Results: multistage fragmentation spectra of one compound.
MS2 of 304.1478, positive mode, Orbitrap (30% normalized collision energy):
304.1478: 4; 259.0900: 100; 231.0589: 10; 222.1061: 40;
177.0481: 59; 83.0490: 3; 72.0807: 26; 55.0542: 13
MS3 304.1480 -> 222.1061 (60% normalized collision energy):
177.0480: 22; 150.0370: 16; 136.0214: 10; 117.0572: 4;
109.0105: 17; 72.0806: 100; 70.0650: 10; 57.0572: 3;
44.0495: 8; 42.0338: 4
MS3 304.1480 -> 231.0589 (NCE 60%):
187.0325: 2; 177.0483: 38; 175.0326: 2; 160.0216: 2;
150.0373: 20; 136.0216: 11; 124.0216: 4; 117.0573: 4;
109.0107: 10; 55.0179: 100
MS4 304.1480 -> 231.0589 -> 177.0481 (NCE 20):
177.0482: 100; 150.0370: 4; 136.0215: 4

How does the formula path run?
C16H22N3OS+ -(C5H6O)-> C11H16N3S+
C16H22N3OS+ -(C4H11N)-> C12H11N2OS+ -(C3H2O)-> C9H9N2S+
adduct	[M+H]+
formula	C16H21N3OS
smiles	CN(C)CCN(C(=O)C1CCC1)c1nc2ccccc2s1
